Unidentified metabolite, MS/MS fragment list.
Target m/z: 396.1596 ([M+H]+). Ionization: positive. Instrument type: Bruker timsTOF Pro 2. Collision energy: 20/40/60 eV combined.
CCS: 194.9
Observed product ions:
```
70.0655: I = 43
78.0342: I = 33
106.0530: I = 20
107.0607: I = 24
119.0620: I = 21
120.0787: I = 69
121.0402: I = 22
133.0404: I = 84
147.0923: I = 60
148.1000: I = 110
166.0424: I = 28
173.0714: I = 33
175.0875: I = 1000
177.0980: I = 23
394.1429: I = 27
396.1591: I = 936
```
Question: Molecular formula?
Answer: C21H22ClN5O
Question: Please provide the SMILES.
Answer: CCc1c(NC(=O)c2ccc(N3CCCC3)nc2)cnn1-c1ccccc1Cl
Question: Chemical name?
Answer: N-[1-(2-chlorophenyl)-5-ethyl-1H-pyrazol-4-yl]-6-(pyrrolidin-1-yl)pyridine-3-carboxamide
